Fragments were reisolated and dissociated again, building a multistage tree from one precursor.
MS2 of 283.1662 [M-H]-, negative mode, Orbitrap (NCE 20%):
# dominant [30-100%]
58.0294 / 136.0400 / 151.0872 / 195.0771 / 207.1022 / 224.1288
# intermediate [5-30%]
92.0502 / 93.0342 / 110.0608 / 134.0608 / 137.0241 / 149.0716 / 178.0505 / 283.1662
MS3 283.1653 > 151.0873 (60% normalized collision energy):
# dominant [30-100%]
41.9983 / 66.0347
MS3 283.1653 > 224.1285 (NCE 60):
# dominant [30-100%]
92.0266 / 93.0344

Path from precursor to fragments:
C14H23N2O4- -(C6H12O3)-> C8H11N2O-
C14H23N2O4- -(C2H5NO)-> C12H18NO3-
formula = C14H24N2O4
name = Oseltamivir acid
smiles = CCC(CC)OC1C=C(C(=O)O)CC(N)C1NC(C)=O
